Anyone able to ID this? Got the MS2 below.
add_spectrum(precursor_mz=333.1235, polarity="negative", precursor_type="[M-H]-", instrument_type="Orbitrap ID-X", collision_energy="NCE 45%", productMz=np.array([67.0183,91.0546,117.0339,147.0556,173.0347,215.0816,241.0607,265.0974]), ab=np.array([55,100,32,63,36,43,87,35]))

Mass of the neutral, [M-H]- basis: 333.1235 + 1.0073 = 334.1308 Da
Candidate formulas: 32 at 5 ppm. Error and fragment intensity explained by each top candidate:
C12H22N4O5S -0.9 ppm, 83%
C10H16F2N8O3 -1.7 ppm, 92%
C20H18N2O3 -2.9 ppm, 100%
C11H20FN6O3P -3.2 ppm, 92%
C13H18N8OS -4.9 ppm, 83%
Note: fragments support C20H18N2O3 best. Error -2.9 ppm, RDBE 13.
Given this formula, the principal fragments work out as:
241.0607 C13H9N2O3-, loss of toluene (C7H8)
215.0816 C12H11N2O2-, loss of C8H6O
147.0556 C8H7N2O-, loss of C12H10O2
91.0546 C7H7-, loss of C13H10N2O3
67.0183 C4H3O-, loss of C16H14N2O2
Matched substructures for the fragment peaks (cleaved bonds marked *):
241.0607 *C(=O)Nc1cc(NC(=O)c2ccco2)ccc1C
215.0816 *Nc1cc(NC(=O)c2ccco2)ccc1C
91.0546 *Cc1ccccc1
67.0183 *c1ccco1
Conclusion: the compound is c1(NC(=O)c2ccco2)ccc(C)c(NC(=O)Cc2ccccc2)c1, formula C20H18N2O3.
